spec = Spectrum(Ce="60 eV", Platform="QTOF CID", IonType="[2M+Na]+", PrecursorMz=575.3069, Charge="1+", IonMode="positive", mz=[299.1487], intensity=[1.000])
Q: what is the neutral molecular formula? C14H20N4O2
